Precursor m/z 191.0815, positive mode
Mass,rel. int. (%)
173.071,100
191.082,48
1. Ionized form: [M+H]+
2. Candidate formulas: C10H10N2O2 (0.0 ppm), C5H11ClN6 (+4.5 ppm)
3. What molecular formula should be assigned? C10H10N2O2
4. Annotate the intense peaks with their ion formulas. 173.071 C10H9N2O+
5. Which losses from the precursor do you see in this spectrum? H2O (water) to 173.071
6. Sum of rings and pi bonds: 7
7. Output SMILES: Cc1cc(C)n2ccc(C(=O)O)c2n1
8. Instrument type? Orbitrap ID-X
9. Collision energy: 20% (normalized)
